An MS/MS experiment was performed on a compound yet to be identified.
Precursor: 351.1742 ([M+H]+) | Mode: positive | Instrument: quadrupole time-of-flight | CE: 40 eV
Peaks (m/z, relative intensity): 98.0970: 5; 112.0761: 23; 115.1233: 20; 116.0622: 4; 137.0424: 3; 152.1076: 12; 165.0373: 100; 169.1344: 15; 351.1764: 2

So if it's [M+H]+, the molecule itself is 351.1742 - 1.0073 = 350.1669 Da.
52 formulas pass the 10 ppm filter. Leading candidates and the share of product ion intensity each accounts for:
C11H26N8OS2 -0.5 ppm, 43%
C18H26N2O3S +1.5 ppm, 100%
C10H22N8O6 +2.0 ppm, 98%
C12H27N6O2PS +4.4 ppm, 100%
C11H23FN8O2S +5.9 ppm, 100%
Fragment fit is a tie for C18H26N2O3S and C12H27N6O2PS. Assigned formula C18H26N2O3S (+1.5 ppm, RDBE 7).
Here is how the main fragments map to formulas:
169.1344 C9H17N2O+, loss of C9H10O2S
165.0373 C9H9OS+, loss of C9H18N2O2
152.1076 C9H14NO+, loss of C9H13NO2S
137.0424 C8H9S+, loss of C10H18N2O3
116.0622 C9H8+, loss of C9H19N2O3S
115.1233 C6H15N2+, loss of C12H12O3S
112.0761 C6H10NO+, loss of C12H17NO2S
98.0970 C6H12N+, loss of C12H15NO3S
Result: 3-(2,3-dihydro-1H-indene-5-sulfonyl)-1-(3,5-dimethylpiperazin-1-yl)propan-1-one | C18H26N2O3S | CC1CN(C(=O)CCS(=O)(=O)c2ccc3c(c2)CCC3)CC(C)N1
No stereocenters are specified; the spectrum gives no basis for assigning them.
